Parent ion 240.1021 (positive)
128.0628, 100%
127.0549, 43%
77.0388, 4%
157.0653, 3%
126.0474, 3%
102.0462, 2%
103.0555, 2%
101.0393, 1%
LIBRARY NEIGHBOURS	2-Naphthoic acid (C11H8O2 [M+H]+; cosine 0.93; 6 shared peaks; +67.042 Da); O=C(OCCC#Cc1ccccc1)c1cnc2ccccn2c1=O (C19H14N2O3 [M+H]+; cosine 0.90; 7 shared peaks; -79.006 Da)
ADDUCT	[M+H-NH3]+
FORMULA	C15H16N2O2
FRAGMENTS	128.0628 C10H8+; 127.0549 C10H7+; 77.0388 C6H5+
SMILES	NC(=O)C1(NC(=O)c2ccc3c(c2)CCC=C3)CC1
NAME	N-(1-carbamoylcyclopropyl)-7,8-dihydronaphthalene-2-carboxamide
INSTRUMENT	Bruker timsTOF Pro 2
COLLISION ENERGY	60 eV
CCS	155.2
